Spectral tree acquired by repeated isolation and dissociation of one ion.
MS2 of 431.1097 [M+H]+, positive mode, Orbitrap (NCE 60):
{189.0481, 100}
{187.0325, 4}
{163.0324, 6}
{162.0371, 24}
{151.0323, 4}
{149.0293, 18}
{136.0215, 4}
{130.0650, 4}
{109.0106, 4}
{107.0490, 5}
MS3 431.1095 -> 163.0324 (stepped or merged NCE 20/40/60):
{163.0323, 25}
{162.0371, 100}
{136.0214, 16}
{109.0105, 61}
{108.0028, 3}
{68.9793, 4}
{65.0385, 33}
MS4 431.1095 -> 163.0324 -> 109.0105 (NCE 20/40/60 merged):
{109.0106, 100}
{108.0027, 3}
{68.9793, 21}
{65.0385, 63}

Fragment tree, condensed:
C21H23N2O4S2+ -(C13H16O4S)-> C8H7N2S+ -(C2H2N2)-> C6H5S+
Formula: C21H22N2O4S2
Smiles: CC(C)S(=O)(=O)c1ccc(CC(=O)OC2CN(c3nc4ccccc4s3)C2)cc1
